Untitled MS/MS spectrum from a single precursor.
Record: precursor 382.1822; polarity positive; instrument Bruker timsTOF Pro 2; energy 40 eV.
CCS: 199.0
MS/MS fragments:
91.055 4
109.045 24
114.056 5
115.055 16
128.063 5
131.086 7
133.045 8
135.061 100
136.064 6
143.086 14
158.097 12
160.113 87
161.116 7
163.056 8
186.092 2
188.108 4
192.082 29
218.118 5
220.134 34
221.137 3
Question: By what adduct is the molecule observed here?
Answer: [M+H]+
Question: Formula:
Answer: C23H24FNO3
Question: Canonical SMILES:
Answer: COC(=O)C1(c2ccccc2)CCN(C(=O)CC=Cc2ccc(F)cc2)CC1
